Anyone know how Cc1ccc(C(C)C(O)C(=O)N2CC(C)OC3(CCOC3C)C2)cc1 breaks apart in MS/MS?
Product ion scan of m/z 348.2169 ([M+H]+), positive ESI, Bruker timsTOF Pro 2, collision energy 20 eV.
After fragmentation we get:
[(88.0757 80)[C4H10NO+] (97.0653 620)[C6H9O+] (115.0759 137)[C6H11O2+] (131.0856 32)[C10H11+] (133.1016 24)[C10H13+] (149.0957 32)[C10H13O+] (154.1226 41)[C9H16NO+] (159.0808 22)[C11H11O+] (170.1187 67)[C9H16NO2+] (172.1336 288)[C9H18NO2+] (198.1125 219)[C10H16NO3+] (234.1495 107)[C14H20NO2+] (252.1597 228)[C14H22NO3+] (264.1598 23)[C15H22NO3+] (302.2128 25)[C19H28NO2+] (330.2067 592)[C20H28NO3+] (348.2167 1000)[C20H30NO4+]]
Ion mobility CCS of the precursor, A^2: 184.5
